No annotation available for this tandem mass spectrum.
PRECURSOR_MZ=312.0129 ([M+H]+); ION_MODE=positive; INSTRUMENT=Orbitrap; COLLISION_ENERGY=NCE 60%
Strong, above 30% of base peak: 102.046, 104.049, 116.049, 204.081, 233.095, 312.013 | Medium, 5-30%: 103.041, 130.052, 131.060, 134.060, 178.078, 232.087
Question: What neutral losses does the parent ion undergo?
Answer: Br (a bromine radical) to 233.095; BrH (hydrogen bromide) to 232.087
Question: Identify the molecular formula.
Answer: C15H10BrN3
Question: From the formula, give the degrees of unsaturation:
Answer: 12
Question: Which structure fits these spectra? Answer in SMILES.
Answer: Brc1ccc(-c2nc3n(n2)Cc2ccccc2-3)cc1
Question: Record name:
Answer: 2-(4-bromophenyl)-5H-[1,2,4]triazolo[5,1-a]isoindole
